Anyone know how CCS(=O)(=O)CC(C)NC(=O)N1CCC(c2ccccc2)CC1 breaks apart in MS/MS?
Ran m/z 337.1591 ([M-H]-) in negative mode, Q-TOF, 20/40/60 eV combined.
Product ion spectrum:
tall [> 30 %]	107.018 [C3H7O2S-]; 78.986 [CH3O2S-]
medium [5–30 %]	93.002 [C2H5O2S-]; 337.158 [C17H25N2O3S-]; 63.963 [O2S-]
